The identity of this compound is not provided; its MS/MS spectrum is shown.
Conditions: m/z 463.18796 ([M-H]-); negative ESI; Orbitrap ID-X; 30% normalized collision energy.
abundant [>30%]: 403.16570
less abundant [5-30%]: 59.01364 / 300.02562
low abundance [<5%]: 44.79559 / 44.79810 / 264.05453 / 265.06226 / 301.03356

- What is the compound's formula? C25H33ClO6
- SMILES: CC(=O)OC(CC1(C)C(C)CCC(=O)C1C)C(C)=CCc1c(O)c(Cl)c(C)c(C=O)c1O
